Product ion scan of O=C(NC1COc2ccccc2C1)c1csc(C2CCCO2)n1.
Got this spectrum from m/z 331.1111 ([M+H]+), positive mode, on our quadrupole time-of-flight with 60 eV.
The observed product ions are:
#mass;intensity;annotation
105.071;999;C8H9+
77.040;356;C6H5+
71.050;287;C4H7O+
79.055;281;C6H7+
103.055;279;C8H7+
107.050;198;C7H7O+
182.028;174;C8H8NO2S+
111.986;88;C4H2NOS+
136.023;81;C7H6NS+
133.065;66;C9H9O+
131.050;40;C9H7O+
